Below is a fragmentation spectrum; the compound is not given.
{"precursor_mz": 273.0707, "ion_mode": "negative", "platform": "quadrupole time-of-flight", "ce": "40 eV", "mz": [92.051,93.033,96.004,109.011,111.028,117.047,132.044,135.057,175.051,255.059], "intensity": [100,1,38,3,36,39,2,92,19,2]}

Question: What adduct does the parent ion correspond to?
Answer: [M-H]-
Question: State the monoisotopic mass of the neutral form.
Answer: 274.0776
Question: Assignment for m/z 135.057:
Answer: C7H7N2O-
Question: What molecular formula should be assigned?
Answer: C14H14N2O2S
Question: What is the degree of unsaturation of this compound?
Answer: 9
Question: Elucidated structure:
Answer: NC(=O)c1ccc(NC(=O)CCc2ccsc2)cc1
